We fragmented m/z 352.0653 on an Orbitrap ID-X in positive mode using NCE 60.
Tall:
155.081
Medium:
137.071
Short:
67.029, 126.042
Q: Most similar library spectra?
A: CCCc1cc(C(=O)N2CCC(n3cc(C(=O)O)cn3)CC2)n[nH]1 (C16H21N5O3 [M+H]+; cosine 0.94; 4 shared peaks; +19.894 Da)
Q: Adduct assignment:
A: [M+H]+
Q: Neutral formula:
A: C15H18BrN3O2
Q: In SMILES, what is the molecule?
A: CCCc1cc(C(=O)NCC(O)c2cccc(Br)c2)n[nH]1
